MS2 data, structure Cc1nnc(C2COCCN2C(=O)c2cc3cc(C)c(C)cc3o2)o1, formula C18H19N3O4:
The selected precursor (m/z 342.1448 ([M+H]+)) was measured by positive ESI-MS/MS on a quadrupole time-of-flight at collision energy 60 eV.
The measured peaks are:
30-100%: 115.055 [C9H7+] 117.070 [C9H9+] 173.060 [C11H9O2+] | 5-30%: 91.054
Ion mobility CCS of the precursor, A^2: 198.7
